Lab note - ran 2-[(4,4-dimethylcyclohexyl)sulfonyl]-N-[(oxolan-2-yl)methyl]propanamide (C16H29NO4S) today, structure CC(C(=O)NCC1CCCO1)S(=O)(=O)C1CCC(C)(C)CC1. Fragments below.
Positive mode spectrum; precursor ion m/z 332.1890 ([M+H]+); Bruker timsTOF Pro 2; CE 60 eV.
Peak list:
msms = [(65.0395,5,"C5H5+"),(67.0553,40,"C5H7+"),(69.0707,44,"C5H9+"),(72.0444,4,"C3H6NO+"),(74.0618,8,"C3H8NO+"),(77.0067,5,"C2H5OS+"),(82.0661,5,"C5H8N+"),(83.0499,10,"C5H7O+"),(84.0576,92,"C5H8O+"),(84.0817,21,"C5H10N+"),(85.0654,100,"C5H9O+"),(86.0609,25,"C4H8NO+"),(93.0575,5,"C6H7N+"),(94.0648,11,"C6H8N+"),(98.0607,4,"C5H8NO+"),(100.0761,7,"C5H10NO+"),(102.0917,57,"C5H12NO+"),(106.0652,4,"C7H8N+"),(107.0739,6,"C7H9N+"),(126.0918,31,"C7H12NO+")]
CCS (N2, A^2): 180.5
